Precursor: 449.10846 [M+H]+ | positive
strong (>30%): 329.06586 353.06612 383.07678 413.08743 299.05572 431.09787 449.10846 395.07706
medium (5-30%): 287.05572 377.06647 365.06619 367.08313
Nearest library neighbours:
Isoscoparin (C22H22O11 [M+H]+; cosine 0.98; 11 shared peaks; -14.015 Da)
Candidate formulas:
C21H20O11 (+1.4 ppm), C18H17F5N4O2S (+4.3 ppm), C17H25ClF4N2OS2 (-4.7 ppm), C16H14F2N10O2S (+4.9 ppm); 176 CHNOPSFCl formulas within 5 ppm
Composition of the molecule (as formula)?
C21H20O11
Based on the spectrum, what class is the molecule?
Phenylpropanoids and polyketides > Flavonoids > Flavonoid glycosides
Biosynthetic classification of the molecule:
Shikimates and Phenylpropanoids > Flavonoids
Functional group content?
phenol, alcohol, benzene ring
What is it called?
Orientin
Inferred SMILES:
O=c1cc(-c2ccc(O)c(O)c2)oc2c(C3OC(CO)C(O)C(O)C3O)c(O)cc(O)c12
Detected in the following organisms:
Passiflora incarnata, Vitex polygama, among others
Instrument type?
Orbitrap ID-X
Energy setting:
NCE 20%
